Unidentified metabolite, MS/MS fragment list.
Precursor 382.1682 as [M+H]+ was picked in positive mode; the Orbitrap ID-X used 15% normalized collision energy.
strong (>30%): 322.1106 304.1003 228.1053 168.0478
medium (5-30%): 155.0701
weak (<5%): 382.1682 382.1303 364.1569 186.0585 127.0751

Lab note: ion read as [M+H]+, so M = 382.1682 - 1.0073 = 381.1609 Da.
For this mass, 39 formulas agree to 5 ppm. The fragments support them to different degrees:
C19H27NO5S -0.2 ppm, 100%
C17H29F2NO2S2 +0.4 ppm, 100%
C14H28ClN5O3S +2.1 ppm, 100%
C13H28N5O4PS +2.5 ppm, 100%
C12H24FN7O4S +3.9 ppm, 100%
Rather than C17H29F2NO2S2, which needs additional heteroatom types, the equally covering C19H27NO5S is selected (-0.2 ppm, RDBE 7).
Product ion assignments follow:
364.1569 C19H26NO4S+, loss of water (H2O)
322.1106 C16H20NO4S+, loss of C3H8O
304.1003 C16H18NO3S+, loss of C3H10O2
228.1053 C11H18NO2S+, loss of C8H10O3
168.0478 C8H10NOS+, loss of C11H18O4
155.0701 C8H11O3+, loss of C11H17NO2S
Compound: CCc1c(C)sc(NC(=O)C2CCCCC2C(=O)O)c1C(=O)OC(C)C; Formula: C19H27NO5S
Record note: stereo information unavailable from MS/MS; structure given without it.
